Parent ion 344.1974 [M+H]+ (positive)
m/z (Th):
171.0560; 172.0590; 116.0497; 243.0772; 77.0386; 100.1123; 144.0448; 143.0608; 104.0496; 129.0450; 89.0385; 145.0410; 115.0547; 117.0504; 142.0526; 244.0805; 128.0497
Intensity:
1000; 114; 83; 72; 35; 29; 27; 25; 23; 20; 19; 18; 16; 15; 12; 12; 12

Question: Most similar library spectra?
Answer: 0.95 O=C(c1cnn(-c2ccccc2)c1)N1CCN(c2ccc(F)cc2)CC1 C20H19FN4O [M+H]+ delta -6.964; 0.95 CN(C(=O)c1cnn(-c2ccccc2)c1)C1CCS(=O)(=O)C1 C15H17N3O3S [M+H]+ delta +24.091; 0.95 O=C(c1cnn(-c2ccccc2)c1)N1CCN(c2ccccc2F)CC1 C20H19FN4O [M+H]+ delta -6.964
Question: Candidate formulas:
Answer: C19H25N3O3 (+1.5 ppm), C13H26N7O2P (+4.6 ppm), C14H31F2N3S2 (-7.6 ppm), C13H30ClN3O5 (+7.9 ppm); 39 CHNOPSFCl formulas within 10 ppm
Question: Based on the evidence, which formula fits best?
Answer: C19H25N3O3
Question: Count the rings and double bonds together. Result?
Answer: 9
Question: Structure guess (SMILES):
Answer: CC(OC(=O)c1cnn(-c2ccccc2)c1)C(=O)N(C(C)C)C(C)C
Question: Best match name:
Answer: 1-[bis(propan-2-yl)carbamoyl]ethyl 1-phenyl-1H-pyrazole-4-carboxylate
Question: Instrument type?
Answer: Bruker timsTOF Pro 2
Question: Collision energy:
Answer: 20/40/60 eV combined
Question: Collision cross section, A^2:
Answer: 189.9
